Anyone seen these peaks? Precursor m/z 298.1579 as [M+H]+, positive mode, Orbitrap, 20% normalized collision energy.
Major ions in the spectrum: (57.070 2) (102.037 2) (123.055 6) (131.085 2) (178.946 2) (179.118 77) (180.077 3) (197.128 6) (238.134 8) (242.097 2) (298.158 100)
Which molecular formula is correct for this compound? C14H23N3O2S. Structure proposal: CCc1c(C(=O)N2CC[S+]([O-])CC2)cnn1CC(C)C.
